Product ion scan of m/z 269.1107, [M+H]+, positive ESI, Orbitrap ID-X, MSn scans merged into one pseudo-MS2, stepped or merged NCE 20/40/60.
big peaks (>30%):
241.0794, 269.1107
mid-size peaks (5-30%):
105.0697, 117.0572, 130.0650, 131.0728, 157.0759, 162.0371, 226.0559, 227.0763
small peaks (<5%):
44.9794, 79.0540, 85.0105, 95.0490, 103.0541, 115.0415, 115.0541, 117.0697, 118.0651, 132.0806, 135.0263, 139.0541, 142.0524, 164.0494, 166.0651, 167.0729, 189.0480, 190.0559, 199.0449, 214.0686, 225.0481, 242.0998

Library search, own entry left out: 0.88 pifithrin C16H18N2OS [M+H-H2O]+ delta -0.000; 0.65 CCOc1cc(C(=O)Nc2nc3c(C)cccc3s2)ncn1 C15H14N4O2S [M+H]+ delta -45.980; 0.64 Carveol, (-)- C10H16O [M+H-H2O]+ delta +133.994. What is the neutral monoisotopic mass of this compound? 268.1034. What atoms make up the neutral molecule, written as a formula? C16H16N2S. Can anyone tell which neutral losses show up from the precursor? C2H4 (ethylene) to 241.0794. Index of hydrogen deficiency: 10. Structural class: Organoheterocyclic compounds > Azoles > Imidazoles. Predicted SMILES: Cc1ccc(-c2cn3c4c(sc3n2)CCCC4)cc1. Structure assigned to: Pifithrin-Beta.
